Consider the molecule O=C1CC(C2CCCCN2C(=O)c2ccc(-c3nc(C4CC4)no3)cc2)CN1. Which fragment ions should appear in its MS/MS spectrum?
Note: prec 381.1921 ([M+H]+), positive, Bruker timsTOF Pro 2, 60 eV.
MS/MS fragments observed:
strong (>30%): 104.026
medium (5-30%): 76.031 [C6H4+] 103.018 [C7H3O+] 132.021 140.050 [C10H6N+] 213.067 [C12H9N2O2+]
weak (<5%): 75.023 [C6H3+] 115.055 170.048 [C10H6N2O+]
CCS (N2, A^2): 201.4
